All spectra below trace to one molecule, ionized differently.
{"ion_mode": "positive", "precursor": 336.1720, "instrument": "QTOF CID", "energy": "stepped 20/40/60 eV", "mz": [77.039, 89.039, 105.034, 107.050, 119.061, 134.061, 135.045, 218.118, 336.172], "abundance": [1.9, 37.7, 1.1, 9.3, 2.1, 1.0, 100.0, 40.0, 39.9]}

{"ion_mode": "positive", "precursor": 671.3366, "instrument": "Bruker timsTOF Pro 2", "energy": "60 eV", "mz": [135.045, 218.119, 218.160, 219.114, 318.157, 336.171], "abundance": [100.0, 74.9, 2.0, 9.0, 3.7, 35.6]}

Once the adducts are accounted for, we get 335.1647 from 336.1720 as [M+H]+; 335.1647 from 671.3366 as [2M+H]+.
Q: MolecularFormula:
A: C20H21N3O2
Q: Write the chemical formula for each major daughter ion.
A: from the [2M+H]+ precursor, 336.171 C20H22N3O2+; 218.119 C13H16NO2+; 135.045 C8H7O2+
Q: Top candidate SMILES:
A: O=C(c1cccc(CO)c1)N1CCCC(n2cnc3ccccc32)C1
